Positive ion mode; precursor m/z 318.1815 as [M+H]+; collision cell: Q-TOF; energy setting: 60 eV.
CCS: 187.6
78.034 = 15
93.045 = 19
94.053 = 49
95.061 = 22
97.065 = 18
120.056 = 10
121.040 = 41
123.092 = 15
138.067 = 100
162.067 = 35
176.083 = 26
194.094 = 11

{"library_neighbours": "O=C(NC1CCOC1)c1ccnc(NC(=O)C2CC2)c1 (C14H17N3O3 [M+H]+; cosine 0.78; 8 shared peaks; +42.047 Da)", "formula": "C17H23N3O3", "fragments": "138.067 C6H8N3O+; 121.040 C6H5N2O+; 94.053 C5H6N2+", "smiles": "CC1OC(C)C(NC(=O)c2ccnc(NC(=O)C3CC3)c2)C1C", "name": "2-cyclopropaneamido-N-(2,4,5-trimethyloxolan-3-yl)pyridine-4-carboxamide"}
